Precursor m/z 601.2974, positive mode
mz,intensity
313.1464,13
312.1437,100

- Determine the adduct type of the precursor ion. [2M+Na]+
- neutral_monoisotopic_mass: 289.1539
- Composition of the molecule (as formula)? C14H19N5O2
- MS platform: Bruker timsTOF Pro 2
- Energy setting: 40 eV
- Collision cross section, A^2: 232.4
